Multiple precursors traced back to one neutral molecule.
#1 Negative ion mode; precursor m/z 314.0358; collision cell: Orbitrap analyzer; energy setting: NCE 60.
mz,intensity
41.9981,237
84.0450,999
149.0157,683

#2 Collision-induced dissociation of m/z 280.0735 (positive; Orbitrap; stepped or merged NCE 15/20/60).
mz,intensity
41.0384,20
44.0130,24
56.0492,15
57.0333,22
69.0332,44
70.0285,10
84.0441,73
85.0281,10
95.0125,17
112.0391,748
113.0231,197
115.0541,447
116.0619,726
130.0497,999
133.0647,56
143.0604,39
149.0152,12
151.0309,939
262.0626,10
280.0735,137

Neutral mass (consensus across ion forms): 279.0664 from 314.0358 as [M+Cl]-, 279.0662 from 280.0735 as [M+H]+
Formula	C14H14ClNO3
Fragments	from the [M+H]+ precursor, 151.0309 C9H8Cl+; 130.0497 C5H8NO3+; 116.0619 C9H8+; 115.0541 C9H7+; 112.0391 C5H6NO2+
Smiles	O=C(O)C1CC1C(=O)NC1CCc2c(Cl)cccc21
